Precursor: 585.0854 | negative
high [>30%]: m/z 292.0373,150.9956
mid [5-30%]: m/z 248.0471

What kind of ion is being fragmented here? [2M-H]-. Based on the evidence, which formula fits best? C14H12ClNO4. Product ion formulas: 292.0373 C14H11ClNO4-; 150.9956 C8H4ClO-. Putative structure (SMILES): O=C(O)C1CCN(C(=O)c2cc3cccc(Cl)c3o2)C1. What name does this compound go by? 1-(7-chloro-1-benzofuran-2-carbonyl)pyrrolidine-3-carboxylic acid. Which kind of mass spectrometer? Bruker timsTOF Pro 2. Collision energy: 40 eV. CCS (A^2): 220.8.
